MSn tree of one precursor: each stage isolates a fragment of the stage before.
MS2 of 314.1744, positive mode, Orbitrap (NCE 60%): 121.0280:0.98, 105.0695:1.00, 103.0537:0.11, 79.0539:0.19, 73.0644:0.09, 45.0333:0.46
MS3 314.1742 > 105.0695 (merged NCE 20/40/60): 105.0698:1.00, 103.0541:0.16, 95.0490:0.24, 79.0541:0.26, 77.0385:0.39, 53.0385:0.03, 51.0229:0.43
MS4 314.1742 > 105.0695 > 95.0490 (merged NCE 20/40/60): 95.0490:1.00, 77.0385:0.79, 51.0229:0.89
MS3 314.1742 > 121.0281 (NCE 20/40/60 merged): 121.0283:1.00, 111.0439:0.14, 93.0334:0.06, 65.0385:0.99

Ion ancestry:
C19H24NO3+ -(C11H15NO3)-> C8H9+
C19H24NO3+ -(C12H19NO)-> C7H5O2+
Adduct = [M+H]+
Formula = C19H23NO3
Smiles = CCOCCOc1ccc(C(=O)NCCc2ccccc2)cc1
Name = 4-(2-ethoxyethoxy)-N-(2-phenylethyl)benzamide
